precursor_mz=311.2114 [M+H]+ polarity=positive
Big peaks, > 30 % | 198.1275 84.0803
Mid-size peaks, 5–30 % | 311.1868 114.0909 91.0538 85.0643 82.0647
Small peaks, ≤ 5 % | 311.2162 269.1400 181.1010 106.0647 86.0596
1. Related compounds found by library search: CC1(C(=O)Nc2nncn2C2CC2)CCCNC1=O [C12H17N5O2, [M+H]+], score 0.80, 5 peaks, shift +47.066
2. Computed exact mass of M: 310.2045
3. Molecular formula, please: C20H26N2O
4. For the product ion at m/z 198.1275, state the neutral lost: C6H11NO
5. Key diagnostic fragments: 91.0538 = benzyl/tropylium, 84.0803 = tetrahydropyridinium (piperidine type)
6. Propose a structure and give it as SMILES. COC1CNCCC1N(Cc1ccccc1)Cc1ccccc1
7. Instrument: Orbitrap ID-X
8. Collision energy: NCE 30%
